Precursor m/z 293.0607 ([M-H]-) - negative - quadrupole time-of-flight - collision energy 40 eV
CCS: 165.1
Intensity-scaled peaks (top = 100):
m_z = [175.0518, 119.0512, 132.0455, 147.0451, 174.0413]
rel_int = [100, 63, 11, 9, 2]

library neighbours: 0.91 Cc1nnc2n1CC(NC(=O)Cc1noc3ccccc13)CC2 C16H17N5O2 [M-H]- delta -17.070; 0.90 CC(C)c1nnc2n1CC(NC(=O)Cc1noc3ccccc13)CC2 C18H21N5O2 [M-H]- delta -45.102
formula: C13H14N2O4S
fragments: 175.0518 C9H7N2O2-; 132.0455 C8H6NO-
smiles: C1C(NC(=O)Cc2noc3ccccc23)CCS1(=O)=O
